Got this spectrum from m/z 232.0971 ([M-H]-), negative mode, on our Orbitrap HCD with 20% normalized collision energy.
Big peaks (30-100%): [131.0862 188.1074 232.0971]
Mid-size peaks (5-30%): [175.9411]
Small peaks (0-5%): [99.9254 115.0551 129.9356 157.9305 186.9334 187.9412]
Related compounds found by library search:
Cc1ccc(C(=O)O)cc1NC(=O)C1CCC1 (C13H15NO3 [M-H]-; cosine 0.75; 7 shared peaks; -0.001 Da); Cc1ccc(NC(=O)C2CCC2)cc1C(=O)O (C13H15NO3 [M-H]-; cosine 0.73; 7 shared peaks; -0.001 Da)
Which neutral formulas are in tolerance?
C8H16ClN5O (+0.2 ppm), C8H15F4NO2 (+2.1 ppm), C11H17F2NS (-2.6 ppm), C13H15NO3 (-3.5 ppm); 6 CHNOPSFCl formulas within 5 ppm
What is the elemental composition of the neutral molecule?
C13H15NO3
Q: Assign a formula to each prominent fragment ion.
188.1074 C12H14NO-; 131.0862 C10H11-
What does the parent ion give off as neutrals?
CO2 (carbon dioxide) to 188.1074
Q: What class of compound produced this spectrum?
Organoheterocyclic compounds / Piperidines
Name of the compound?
1-methyl-6-oxo-2-phenylpiperidine-3-carboxylic acid
Structure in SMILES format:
c1ccc(C2C(C(=O)O)CCC(=O)N2C)cc1
